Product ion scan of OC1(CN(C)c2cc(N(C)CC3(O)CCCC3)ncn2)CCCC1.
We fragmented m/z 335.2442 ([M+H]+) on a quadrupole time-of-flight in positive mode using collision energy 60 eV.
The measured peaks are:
77.039 12
79.055 46 C6H7+
81.070 55 C6H9+
95.061 100
123.080 17
137.083 34 C6H9N4+
139.099 70 C6H11N4+
151.099 51 C7H11N4+
189.114 12 C10H13N4+
217.146 26 C12H17N4+
219.161 12 C12H19N4+
237.172 22 C12H21N4O+
Ion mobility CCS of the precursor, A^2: 186.6
